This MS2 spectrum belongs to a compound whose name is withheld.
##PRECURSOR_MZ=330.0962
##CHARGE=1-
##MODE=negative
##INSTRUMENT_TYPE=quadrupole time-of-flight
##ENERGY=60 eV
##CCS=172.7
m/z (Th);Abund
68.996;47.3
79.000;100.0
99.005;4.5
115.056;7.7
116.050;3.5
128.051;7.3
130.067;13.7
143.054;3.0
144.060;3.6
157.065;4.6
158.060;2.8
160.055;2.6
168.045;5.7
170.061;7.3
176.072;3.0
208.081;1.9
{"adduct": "[M-H]-", "formula": "C15H16F3NO4", "smiles": "CC(OCC(F)(F)F)C(=O)N1Cc2ccccc2CC1C(=O)O"}
